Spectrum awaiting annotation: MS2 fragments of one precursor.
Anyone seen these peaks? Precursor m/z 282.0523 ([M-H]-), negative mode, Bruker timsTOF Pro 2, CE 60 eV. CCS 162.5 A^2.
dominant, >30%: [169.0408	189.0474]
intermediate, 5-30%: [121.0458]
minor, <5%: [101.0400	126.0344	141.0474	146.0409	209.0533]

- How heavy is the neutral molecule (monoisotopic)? 283.0591
- Which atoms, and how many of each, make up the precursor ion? C12H10F2N3OS-
- Fragmentation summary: 146.0409 C9H5FN-, 121.0458 C8H6F-, 101.0400 C8H5-
- Fragment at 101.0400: C8H5-
- Precursor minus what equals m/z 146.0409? C3H5FN2OS
- Determine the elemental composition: C12H11F2N3OS
- Rings/DBs: 8
- Can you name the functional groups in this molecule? amide; benzene ring
- Output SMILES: Cc1nsc(NC(=O)c2ccc(C(C)(F)F)cc2)n1
- Which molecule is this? 4-(1,1-difluoroethyl)-N-(3-methyl-1,2,4-thiadiazol-5-yl)benzamide
